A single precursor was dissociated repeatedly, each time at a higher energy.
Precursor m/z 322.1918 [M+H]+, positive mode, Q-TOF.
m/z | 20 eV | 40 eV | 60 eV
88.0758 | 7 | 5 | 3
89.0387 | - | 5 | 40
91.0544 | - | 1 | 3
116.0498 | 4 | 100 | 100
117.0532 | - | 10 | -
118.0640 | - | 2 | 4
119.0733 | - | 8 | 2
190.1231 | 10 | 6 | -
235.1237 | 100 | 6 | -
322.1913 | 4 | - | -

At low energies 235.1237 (C16H15N2+) dominates the spectrum; 116.0498 (C8H6N+) does so at high energies.
For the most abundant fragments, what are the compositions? 235.1237 C16H15N2+, 116.0498 C8H6N+, 89.0387 C7H5+. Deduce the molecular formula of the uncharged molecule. C20H23N3O. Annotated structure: N#Cc1cccc(CNCC(c2ccccc2)N2CCOCC2)c1.
